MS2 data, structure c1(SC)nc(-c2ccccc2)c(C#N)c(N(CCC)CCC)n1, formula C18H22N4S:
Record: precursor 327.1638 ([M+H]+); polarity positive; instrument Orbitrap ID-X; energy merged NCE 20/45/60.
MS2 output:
>30%: m/z 243.0693 [C12H11N4S+] 285.1167 [C15H17N4S+] 327.1635 [C18H23N4S+]
5-30%: m/z 67.0286 104.0489 170.0709 195.0659
<5%: m/z 92.0238
